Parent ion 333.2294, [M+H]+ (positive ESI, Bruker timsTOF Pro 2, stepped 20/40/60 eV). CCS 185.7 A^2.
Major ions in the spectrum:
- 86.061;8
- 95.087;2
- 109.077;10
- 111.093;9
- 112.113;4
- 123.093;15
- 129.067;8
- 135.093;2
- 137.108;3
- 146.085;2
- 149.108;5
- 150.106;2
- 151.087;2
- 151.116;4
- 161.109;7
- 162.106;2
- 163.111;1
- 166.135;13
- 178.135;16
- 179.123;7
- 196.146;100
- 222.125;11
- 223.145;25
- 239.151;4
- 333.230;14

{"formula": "C18H28N4O2", "groups": "urea; pyrazole", "smiles": "Cc1nn(C)c(C)c1C1OCCC1NC(=O)NCC1(C2CC2)CC1"}
